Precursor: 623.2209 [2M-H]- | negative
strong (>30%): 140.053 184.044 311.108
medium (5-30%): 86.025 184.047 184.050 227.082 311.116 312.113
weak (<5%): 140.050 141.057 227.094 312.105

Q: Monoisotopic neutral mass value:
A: 312.1144
Q: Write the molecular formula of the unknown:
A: C14H20N2O4S
Q: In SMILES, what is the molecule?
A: CC(C)(C)c1ncsc1C(=O)N1CCOC(CC(=O)O)C1
Q: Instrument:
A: Bruker timsTOF Pro 2
Q: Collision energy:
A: 40 eV
Q: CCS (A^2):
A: 238.5
